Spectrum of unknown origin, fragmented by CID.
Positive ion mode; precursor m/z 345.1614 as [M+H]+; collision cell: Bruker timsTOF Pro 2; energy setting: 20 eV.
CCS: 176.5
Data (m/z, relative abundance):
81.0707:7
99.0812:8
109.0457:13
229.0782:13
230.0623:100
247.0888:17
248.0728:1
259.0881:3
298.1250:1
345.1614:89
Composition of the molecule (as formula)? C19H21FN2O3
Name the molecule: 2-[(2-fluorophenyl)methoxy]-N-(oxepan-4-yl)pyridine-3-carboxamide
Give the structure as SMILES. O=C(NC1CCCOCC1)c1cccnc1OCc1ccccc1F
